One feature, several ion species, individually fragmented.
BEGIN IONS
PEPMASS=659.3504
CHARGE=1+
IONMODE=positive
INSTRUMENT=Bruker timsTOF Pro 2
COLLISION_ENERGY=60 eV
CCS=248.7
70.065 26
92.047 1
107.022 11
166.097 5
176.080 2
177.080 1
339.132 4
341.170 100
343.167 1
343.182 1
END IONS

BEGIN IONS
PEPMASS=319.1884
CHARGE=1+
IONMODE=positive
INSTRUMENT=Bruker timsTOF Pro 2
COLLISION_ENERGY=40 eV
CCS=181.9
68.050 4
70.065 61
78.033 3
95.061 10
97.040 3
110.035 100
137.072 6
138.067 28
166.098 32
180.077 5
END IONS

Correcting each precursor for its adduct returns 318.1806 from 659.3504 as [2M+Na]+, 318.1811 from 319.1884 as [M+H]+.
Q: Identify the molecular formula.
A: C15H22N6O2
Q: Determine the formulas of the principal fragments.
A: from the [M+H]+ precursor, 166.098 C8H12N3O+; 138.067 C6H8N3O+; 110.035 C4H4N3O+; 95.061 C5H7N2+; 70.065 C4H8N+
Q: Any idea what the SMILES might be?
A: Cc1nc(C2CCCN2C(=O)Nc2cnn(CC(C)C)c2)no1
Q: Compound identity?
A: 2-(5-methyl-1,2,4-oxadiazol-3-yl)-N-[1-(2-methylpropyl)-1H-pyrazol-4-yl]pyrrolidine-1-carboxamide
